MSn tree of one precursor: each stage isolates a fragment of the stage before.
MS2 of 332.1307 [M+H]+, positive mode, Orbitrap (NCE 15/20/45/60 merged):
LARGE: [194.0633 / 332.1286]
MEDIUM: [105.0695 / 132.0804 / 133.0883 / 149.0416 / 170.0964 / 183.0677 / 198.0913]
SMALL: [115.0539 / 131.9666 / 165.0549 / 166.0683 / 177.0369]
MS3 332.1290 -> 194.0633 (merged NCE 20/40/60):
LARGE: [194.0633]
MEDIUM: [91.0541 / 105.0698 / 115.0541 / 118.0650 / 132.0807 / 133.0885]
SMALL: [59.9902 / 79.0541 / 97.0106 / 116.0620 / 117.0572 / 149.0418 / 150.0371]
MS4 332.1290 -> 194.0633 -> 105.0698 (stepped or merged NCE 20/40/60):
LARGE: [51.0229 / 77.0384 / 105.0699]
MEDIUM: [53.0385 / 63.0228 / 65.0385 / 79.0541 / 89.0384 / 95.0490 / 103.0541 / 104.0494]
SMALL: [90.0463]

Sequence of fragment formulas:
C18H22NO3S+ -(C8H10O2)-> C10H12NOS+
Question: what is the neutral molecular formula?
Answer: C18H21NO3S
Question: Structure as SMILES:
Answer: COc1cccc(C(=O)c2c(N)sc3c2CCC(C)C3)c1OC
